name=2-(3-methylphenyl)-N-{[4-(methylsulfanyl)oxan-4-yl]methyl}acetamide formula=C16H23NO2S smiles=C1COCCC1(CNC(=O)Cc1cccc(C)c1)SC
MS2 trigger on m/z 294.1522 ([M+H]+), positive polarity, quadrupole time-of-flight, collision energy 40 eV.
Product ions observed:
s (>30%): 97.0652, 105.0702 | m (5-30%): 67.0545, 69.0692, 77.0384, 79.0544, 84.0803, 96.0808, 114.0908, 115.0578 | w (<5%): 81.0578, 91.0554, 103.0553, 146.0728, 150.0947
Ion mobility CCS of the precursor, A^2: 169.2
